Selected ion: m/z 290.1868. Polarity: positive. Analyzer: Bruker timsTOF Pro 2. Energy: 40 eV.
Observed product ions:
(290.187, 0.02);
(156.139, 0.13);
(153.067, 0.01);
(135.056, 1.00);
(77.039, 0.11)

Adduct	[M+H]+
Formula	C16H23N3O2
Smiles	O=C(c1cc(C2CC2)[nH]n1)N1CCC2(CCOCC2)CC1
